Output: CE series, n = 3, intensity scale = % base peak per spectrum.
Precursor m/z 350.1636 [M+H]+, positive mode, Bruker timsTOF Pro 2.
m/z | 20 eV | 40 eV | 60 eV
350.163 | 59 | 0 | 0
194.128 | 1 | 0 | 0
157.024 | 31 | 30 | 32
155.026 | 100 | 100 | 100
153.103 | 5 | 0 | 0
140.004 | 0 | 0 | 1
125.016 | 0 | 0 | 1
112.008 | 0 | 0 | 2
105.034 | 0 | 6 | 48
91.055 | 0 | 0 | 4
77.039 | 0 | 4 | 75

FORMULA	C18H24ClN3O2
SMILES	C1(c2nnc(CC)o2)CCCN(Cc2ccc(OC)c(Cl)c2)C1C
